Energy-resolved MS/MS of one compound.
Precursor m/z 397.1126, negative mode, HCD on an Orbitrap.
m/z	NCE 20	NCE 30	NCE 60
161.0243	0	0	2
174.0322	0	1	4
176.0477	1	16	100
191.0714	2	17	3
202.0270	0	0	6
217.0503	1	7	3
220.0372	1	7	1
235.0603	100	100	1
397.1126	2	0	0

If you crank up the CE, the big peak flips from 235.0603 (C12H11O5-) to 176.0477 (C10H8O3-).
Question: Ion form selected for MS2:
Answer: [M-H]-
Question: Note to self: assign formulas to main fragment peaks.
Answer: 235.0603 C12H11O5-, 191.0714 C11H11O3-, 176.0477 C10H8O3-
Question: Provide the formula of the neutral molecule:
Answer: C18H22O10
Question: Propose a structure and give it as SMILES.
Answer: COc1c(OC2OC(CO)C(O)C(O)C2O)c(CCC(=O)O)cc2ccoc12
Question: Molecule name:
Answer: Cnidioside B
